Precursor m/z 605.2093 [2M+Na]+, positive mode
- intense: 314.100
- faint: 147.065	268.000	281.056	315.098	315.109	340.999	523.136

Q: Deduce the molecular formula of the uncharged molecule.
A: C15H17NO5
Q: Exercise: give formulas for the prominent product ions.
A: 314.100 C15H17NNaO5+
Q: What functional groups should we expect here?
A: carboxylic acid; amide; benzene ring; morpholine
Q: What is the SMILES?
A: O=C(O)C1CN(C(=O)Cc2ccc3c(c2)CCO3)CCO1
Q: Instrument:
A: Bruker timsTOF Pro 2
Q: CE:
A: 20/40/60 eV combined
Q: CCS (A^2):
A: 223.4
